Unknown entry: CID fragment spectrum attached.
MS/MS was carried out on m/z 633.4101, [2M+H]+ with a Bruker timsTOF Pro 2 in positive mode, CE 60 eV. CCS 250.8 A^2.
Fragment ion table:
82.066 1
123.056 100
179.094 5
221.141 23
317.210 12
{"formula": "C16H24N6O", "smiles": "C1(c2nncn2C(C)C)CCN(C(=O)c2cnn(C)c2C)CC1"}
